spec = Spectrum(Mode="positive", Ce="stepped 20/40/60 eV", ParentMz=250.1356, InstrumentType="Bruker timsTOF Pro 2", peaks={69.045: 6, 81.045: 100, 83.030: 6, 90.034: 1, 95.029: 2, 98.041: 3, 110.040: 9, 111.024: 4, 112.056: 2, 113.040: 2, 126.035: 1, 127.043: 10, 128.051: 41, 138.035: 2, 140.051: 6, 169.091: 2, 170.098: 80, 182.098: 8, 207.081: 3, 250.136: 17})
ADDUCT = [M+H]+
CANDIDATE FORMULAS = C15H20ClN (-0.4 ppm), C13H16FN3O (+2.3 ppm), C13H19N3S (-6.6 ppm), C6H13F2N9 (+8.5 ppm); 10 CHNOPSFCl formulas within 10 ppm
FORMULA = C13H16FN3O
GROUPS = aniline nitrogen, benzene ring, imidazole, aryl fluoride
SMILES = CCCOc1cc(F)ccc1NCc1ncc[nH]1
